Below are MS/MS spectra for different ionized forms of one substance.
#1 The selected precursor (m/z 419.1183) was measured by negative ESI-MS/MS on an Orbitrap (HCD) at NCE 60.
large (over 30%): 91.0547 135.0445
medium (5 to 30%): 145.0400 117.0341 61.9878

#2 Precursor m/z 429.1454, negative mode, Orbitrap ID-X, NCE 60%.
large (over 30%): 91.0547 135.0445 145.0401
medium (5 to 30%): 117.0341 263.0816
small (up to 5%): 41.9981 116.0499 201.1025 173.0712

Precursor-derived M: 384.1489 from 419.1183 as [M+Cl]-; 384.1472 from 429.1454 as [M+HCOO]-.
formula	C21H21FN2O4
fragments	from the [M+HCOO]- precursor, 135.0445 C8H7O2-; 117.0341 C8H5O-; 116.0499 C8H6N-; 91.0547 C7H7-; 41.9981 CNO-
smiles	O=C(Cc1cccc(C(=O)O)c1)NC1CCN(C(=O)c2ccccc2F)CC1
